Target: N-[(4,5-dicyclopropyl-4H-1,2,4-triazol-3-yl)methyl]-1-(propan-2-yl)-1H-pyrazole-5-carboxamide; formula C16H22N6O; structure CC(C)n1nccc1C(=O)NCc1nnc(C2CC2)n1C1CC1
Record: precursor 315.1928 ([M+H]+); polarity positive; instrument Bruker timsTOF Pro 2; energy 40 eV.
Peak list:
68.0506 3
93.0453 5
94.0659 4
95.0246 100
107.0608 5
109.0771 3
122.0720 12
134.0719 6
135.0560 11
137.0716 18
147.0797 3
150.1030 7
162.1033 38
179.1299 11
273.1465 7
